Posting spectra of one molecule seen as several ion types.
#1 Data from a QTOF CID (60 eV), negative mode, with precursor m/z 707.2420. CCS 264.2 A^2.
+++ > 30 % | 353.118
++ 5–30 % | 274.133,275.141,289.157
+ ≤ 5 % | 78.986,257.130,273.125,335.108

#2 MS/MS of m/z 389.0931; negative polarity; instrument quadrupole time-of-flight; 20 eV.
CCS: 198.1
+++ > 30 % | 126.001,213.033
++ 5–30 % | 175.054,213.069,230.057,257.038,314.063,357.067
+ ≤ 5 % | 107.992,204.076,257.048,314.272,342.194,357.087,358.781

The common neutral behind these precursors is 354.1246 from 707.2420 as [2M-H]-; 354.1237 from 389.0931 as [M+Cl]-.
{"formula": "C16H22N2O5S", "fragments": "from the [M+Cl]- precursor, 213.033 C8H9N2O3S-", "smiles": "Cc1ccc(C(=O)NC2CCC(C(=O)O)CC2)cc1NS(C)(=O)=O"}
